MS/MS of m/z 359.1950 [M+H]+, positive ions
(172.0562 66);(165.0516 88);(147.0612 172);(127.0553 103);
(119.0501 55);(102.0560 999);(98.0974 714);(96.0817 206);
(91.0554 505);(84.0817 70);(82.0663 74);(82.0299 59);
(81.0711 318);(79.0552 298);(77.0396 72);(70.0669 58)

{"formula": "C18H25F3N2O2", "precursor_ion": "C18H26F3N2O2+", "fragments": "98.0974 C6H12N+; 96.0817 C6H10N+; 84.0817 C5H10N+; 82.0663 C5H8N+; 81.0711 C6H9+", "groups": "methoxy; urea; benzene ring; trifluoromethyl", "name": "N-(2-benzyl-3,3,3-trifluoropropyl)-4-methoxyazepane-1-carboxamide", "smiles": "COC1CCCN(C(=O)NCC(Cc2ccccc2)C(F)(F)F)CC1", "instrument": "Bruker timsTOF Pro 2", "collision_energy": "60 eV", "ccs": "175.1"}
